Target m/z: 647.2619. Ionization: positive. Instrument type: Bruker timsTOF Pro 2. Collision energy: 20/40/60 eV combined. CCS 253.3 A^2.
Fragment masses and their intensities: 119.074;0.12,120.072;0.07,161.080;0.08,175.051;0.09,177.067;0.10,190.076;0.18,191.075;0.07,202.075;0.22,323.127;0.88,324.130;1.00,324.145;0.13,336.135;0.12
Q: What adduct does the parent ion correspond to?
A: [2M+H]+
Q: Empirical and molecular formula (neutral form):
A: C18H17N3O3
Q: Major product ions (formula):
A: 177.067 C9H9N2O2+, 175.051 C9H7N2O2+, 119.074 C8H9N+
Q: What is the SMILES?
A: N(c1ccc2c(c1)OCC(=O)N2)C1CCN(c2ccccc2)C1=O
Q: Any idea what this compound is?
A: 7-[(2-oxo-1-phenylpyrrolidin-3-yl)amino]-3,4-dihydro-2H-1,4-benzoxazin-3-one
